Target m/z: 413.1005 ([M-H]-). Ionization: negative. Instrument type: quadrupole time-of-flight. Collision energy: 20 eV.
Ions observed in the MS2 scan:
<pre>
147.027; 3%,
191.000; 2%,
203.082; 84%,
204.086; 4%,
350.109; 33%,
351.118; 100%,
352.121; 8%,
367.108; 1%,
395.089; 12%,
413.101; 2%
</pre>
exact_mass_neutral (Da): 414.1072
Deduce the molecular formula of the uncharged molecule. C21H22N2O3S2
Best-matching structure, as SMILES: CCNC(=O)c1cccc(CNC(=O)c2sc3ccccc3c2CS(C)=O)c1
